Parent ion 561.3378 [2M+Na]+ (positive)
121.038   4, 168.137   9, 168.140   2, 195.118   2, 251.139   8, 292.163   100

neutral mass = 269.1739
formula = C13H23N3O3
fragments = 292.163 C13H23N3NaO3+; 251.139 C13H19N2O3+; 168.137 C8H19NNaO+; 121.038 C4H6N2NaO+
groups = alcohol; urea
smiles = CCCC(O)(CCC)CNC(=O)Nc1cc(C)no1
instrument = Bruker timsTOF Pro 2
collision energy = 40 eV
ccs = 248.2
